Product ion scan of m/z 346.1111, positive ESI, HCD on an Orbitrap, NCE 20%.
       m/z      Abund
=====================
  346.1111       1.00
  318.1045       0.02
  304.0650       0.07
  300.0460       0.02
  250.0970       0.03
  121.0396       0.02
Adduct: [M+H]+
Neutral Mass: 345.1044
Candidate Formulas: C13H22F3NO2S2 (-1.7 ppm), C18H17ClFN3O (-1.7 ppm), C10H19Cl2F2N7 (-2.6 ppm), C19H15N5S (-2.9 ppm), C19H12FN5O (+3.6 ppm); 37 CHNOPSFCl formulas within 5 ppm
Formula: C18H17ClFN3O
Neutral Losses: C3H6 (propene) to 304.0650
Name: 2-CHLORO-6-FLUORO-N-{[1-(PROPAN-2-YL)-1H-1,3-BENZODIAZOL-5-YL]METHYL}BENZAMIDE
Smiles: CC(C)n1cnc2cc(CNC(=O)c3c(F)cccc3Cl)ccc21
